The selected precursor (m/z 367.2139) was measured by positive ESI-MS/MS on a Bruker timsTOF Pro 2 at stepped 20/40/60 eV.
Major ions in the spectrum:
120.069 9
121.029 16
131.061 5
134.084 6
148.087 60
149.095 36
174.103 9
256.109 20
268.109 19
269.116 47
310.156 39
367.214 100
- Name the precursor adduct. [M+H]+
- Any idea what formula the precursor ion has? C21H27N4O2+
- What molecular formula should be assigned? C21H26N4O2
- RDBE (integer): 11
- Compound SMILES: C=CCOc1ccc(C(=O)NCc2ccnc(N3CCN(C)CC3)c2)cc1
